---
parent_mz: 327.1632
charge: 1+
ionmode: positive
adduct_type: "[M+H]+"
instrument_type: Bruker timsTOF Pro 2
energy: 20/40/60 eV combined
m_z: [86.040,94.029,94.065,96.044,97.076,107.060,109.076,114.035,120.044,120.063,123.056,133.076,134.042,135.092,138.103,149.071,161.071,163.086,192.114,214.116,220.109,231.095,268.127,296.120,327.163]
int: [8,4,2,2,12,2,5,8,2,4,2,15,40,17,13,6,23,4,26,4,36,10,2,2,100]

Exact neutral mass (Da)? 326.1554
State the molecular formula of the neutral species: C15H20F2N4O2
What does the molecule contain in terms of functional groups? amide; lactam; pyrrolidine; pyrazole
Which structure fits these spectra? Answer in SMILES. Cc1c(C2C(C(=O)N3CCC(F)(F)C3)CC(=O)N2C)cnn1C
